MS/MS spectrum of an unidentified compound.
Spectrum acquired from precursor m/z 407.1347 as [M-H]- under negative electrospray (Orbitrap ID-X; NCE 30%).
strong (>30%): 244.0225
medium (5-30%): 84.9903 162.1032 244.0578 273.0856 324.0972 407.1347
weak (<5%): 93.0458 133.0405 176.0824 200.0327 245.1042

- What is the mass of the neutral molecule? 408.1409
- Formula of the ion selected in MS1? C19H18F3N4O3-
- To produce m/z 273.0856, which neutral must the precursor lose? C7H6N2O
- Which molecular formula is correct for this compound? C19H19F3N4O3
- Groups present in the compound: amide; aniline nitrogen; benzene ring; pyridine; piperazine; trifluoromethyl
- Library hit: N-{2-OXO-2-[4-(PYRIDIN-2-YL)PIPERAZIN-1-YL]ETHYL}-4-(TRIFLUOROMETHOXY)BENZAMIDE
- Translate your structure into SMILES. O=C(NCC(=O)N1CCN(c2ccccn2)CC1)c1ccc(OC(F)(F)F)cc1
